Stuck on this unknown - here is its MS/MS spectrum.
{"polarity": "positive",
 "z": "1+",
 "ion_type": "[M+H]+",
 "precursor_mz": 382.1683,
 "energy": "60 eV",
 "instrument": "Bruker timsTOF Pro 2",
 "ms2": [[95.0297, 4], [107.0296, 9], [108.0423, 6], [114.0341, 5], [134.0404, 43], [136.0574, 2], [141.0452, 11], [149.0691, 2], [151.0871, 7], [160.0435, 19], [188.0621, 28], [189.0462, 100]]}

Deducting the [M+H]+ adduct from the precursor gives 382.1683 - 1.0073 = 381.1610 Da.
My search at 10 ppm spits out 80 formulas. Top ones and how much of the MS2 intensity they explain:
C17H21F2N5O3 -0.6 ppm, 100%
C18H25FN3O3P -1.9 ppm, 99%
C20H20FN5O2 +2.4 ppm, 100%
C15H21ClFN9 +4.7 ppm, 100%
Product-ion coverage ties C20H20FN5O2 with C17H21F2N5O3; formula assigned as C20H20FN5O2 (+2.4 ppm, RDBE 13).
Proposed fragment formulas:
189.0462 C10H6FN2O+, loss of C10H15N3O
188.0621 C10H7FN3+, loss of C10H14N2O2
160.0435 C9H5FN2+, loss of C11H16N3O2
151.0871 C8H11N2O+, loss of C12H10FN3O
141.0452 C9H5N2+, loss of C11H16FN3O2
114.0341 C8H4N+, loss of C12H17FN4O2
95.0297 C6H4F+, loss of C14H17N5O2
Structural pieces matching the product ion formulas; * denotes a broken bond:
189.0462 *C(=O)c1ccn(-c2cccc(F)c2)n1
160.0435 *c1ccn(-c2cccc(F)c2)n1
141.0452 *c1cccc(-n2ccc(*)n2)c1
95.0297 *c1cccc(F)c1
Candidate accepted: COc1ccnc(N2CCN(C(=O)c3ccn(-c4cccc(F)c4)n3)CC2)c1, C20H20FN5O2.
